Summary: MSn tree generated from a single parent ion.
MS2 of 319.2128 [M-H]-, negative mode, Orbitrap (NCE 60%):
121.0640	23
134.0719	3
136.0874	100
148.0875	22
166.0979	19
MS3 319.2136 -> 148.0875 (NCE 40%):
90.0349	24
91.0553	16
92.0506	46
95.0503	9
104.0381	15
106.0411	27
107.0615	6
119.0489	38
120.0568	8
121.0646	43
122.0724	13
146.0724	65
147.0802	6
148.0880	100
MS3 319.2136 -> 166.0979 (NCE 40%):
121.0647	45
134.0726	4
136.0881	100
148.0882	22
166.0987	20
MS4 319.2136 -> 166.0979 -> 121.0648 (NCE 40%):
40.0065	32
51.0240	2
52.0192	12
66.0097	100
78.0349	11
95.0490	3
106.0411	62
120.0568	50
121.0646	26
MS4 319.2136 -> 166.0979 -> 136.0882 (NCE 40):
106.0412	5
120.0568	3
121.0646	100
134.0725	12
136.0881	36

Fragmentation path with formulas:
C17H27N4O2- -(C9H17NO2)-> C8H10N3-
C17H27N4O2- -(C9H15NO)-> C8H12N3O- -(C2H5O)-> C6H7N3-
C17H27N4O2- -(C9H15NO)-> C8H12N3O- -(CH2O)-> C7H10N3-
Formula	C17H28N4O2
Name	N-(3-cyclopentylpropyl)-2-[5-(oxan-4-yl)-4H-1,2,4-triazol-3-yl]acetamide
Smiles	O=C(Cc1nc(C2CCOCC2)n[nH]1)NCCCC1CCCC1
